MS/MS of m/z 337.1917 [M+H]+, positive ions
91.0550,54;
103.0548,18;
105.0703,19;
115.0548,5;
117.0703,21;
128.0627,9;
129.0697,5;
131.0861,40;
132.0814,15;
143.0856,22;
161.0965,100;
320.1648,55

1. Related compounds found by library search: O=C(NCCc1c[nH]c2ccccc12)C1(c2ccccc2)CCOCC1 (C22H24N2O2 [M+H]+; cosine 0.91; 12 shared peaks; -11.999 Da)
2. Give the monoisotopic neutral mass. 336.1838
3. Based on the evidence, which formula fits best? C21H24N2O2
4. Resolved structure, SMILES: NC1c2ccccc2CC1NC(=O)C1(c2ccccc2)CCOCC1
5. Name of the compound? N-[(1R,2R)-1-amino-2,3-dihydro-1H-inden-2-yl]-4-phenyloxane-4-carboxamide
6. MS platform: Bruker timsTOF Pro 2
7. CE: stepped 20/40/60 eV
8. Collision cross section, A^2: 187.2
